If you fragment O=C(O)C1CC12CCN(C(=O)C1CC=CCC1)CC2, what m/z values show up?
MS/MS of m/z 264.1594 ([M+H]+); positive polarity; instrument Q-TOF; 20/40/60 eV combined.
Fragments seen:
| m/z | rel. int. |
|---|---|
| 77.0392 | 8 |
| 79.0546 | 9 |
| 81.0702 | 24 |
| 91.0545 | 7 |
| 138.0920 | 36 |
| 156.1026 | 27 |
| 246.1491 | 18 |
| 264.1603 | 100 |
Collision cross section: 161.7
